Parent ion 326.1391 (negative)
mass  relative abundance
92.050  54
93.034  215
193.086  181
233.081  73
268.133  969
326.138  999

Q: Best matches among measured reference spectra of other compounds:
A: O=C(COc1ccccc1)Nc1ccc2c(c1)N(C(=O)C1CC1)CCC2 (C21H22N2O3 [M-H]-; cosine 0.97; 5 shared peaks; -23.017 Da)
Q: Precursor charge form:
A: [M-H]-
Q: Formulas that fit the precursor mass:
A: C11H25N3O6S (-0.1 ppm), C17H23F2NOS (-1.4 ppm), C14H30ClNOS2 (+2.0 ppm), C19H21NO4 (-2.1 ppm), C12H26FN3O2S2 (+4.1 ppm); 20 CHNOPSFCl formulas within 5 ppm
Q: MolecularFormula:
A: C19H21NO4
Q: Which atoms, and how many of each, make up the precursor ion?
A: C19H20NO4-
Q: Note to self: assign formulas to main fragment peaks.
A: 268.133 C17H18NO2-, 233.081 C13H13O4-, 93.034 C6H5O-, 92.050 C6H6N-
Q: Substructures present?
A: amide; benzene ring
Q: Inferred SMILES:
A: O=C(COc1ccccc1)Nc1cccc(OCC2CCCO2)c1
Q: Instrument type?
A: Orbitrap ID-X
Q: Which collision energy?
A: 20% (normalized)
